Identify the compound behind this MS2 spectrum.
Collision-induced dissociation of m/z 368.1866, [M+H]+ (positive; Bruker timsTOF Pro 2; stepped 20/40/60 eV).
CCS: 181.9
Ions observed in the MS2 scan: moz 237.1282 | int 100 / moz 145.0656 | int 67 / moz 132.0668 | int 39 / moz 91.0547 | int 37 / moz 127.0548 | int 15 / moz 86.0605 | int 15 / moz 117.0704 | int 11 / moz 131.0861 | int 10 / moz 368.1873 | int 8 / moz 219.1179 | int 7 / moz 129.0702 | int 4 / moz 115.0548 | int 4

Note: [M+H]+ assumed; M = 368.1866 - 1.0073 = 367.1793 Da.
53 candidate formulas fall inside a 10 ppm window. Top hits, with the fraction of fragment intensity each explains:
C22H25NO4 +2.6 ppm, 87%
C20H22FN5O -4.1 ppm, 87%
C16H26N5O3P +5.4 ppm, 87%
C15H22FN7O3 +6.8 ppm, 87%
Candidate C22H25NO4 preferred (+2.6 ppm, RDBE 11); candidates such as C20H22FN5O achieve the same coverage only with more heteroatom kinds.
Fragment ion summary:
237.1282 C17H17O+, loss of C5H9NO3
219.1179 C17H15+, loss of C5H11NO4
145.0656 C10H9O+, loss of C12H17NO3
132.0668 C5H10NO3+, loss of C17H16O
131.0861 C10H11+, loss of C12H15NO4
127.0548 C10H7+, loss of C12H19NO4
117.0704 C9H9+, loss of C13H17NO4
91.0547 C7H7+, loss of C15H19NO4; benzyl/tropylium
86.0605 C4H8NO+, loss of C18H18O3
These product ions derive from O=C(O)C1COCCN1C(=O)CC(Cc1ccccc1)Cc1ccccc1, molecular formula C22H25NO4.
